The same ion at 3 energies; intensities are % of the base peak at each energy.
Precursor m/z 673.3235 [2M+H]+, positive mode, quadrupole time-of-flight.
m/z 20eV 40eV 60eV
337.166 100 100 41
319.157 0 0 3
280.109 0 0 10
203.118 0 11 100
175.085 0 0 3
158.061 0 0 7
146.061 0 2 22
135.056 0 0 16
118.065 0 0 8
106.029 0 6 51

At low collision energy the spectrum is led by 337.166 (C19H21N4O2+); at high energy, 203.118 (C12H15N2O+) takes over.
{"fragments": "337.166 C19H21N4O2+, 280.109 C16H14N3O2+, 203.118 C12H15N2O+, 146.061 C9H8NO+, 135.056 C7H7N2O+, 106.029 C6H4NO+", "formula": "C19H20N4O2", "smiles": "c1ccc(C(=O)NCC2CC(=O)N(C3CC3)C2c2cccnc2)cn1"}
